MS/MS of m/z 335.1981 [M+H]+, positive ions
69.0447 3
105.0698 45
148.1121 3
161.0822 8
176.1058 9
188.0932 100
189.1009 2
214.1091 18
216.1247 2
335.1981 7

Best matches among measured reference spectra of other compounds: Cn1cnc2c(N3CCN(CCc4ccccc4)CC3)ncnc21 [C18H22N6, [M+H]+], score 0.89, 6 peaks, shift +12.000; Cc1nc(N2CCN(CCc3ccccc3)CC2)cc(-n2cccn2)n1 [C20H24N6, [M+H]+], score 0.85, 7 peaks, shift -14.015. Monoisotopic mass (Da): 334.1906. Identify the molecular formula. C19H22N6. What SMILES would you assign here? c1ccc(CCN2CCN(c3cc(-n4ccnc4)ncn3)CC2)cc1. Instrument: Orbitrap ID-X. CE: 45% (normalized).
